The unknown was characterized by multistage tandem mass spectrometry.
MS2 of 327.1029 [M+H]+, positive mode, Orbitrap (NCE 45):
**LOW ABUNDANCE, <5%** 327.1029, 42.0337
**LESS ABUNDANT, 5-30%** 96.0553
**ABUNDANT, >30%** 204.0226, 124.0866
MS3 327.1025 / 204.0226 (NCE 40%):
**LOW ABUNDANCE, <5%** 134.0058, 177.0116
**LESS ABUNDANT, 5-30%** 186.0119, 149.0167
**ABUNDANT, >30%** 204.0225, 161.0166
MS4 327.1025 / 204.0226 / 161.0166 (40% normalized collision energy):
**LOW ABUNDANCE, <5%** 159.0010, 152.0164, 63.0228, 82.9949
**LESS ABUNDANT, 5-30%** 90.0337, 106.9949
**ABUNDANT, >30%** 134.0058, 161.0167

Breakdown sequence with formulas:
C15H15N6OS+, minus C6H9N3 gives C9H6N3OS+, minus CHNO gives C8H5N2S+
Formula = C15H14N6OS
Smiles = CCn1nc(C)c(Cn2cnc3c(sc4ncccc43)c2=O)n1
